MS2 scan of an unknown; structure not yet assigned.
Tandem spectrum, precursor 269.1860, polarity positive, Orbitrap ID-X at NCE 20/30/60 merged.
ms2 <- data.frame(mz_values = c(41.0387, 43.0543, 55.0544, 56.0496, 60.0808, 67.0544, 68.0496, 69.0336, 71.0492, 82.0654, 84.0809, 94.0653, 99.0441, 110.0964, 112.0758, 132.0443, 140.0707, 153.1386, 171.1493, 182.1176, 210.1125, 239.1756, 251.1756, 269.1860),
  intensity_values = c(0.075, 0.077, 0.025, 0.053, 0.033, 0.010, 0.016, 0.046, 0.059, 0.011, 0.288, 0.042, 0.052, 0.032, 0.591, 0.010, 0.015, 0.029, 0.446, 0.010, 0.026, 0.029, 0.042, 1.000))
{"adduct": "[M+H]+", "fragments": "171.1493 C9H19N2O+, 112.0758 C6H10NO+, 84.0809 C5H10N+", "formula": "C14H24N2O3", "groups": "amide; piperidine", "smiles": "C(C)CNC(=O)C1CCN(C(=O)C2CCOC2)CC1"}
